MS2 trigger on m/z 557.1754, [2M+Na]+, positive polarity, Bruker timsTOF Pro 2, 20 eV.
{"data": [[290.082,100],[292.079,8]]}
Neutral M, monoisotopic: 267.0929. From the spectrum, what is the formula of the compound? C13H17NO3S. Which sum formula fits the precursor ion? C26H34N2NaO6S2+. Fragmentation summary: 290.082 C13H17NNaO3S+.
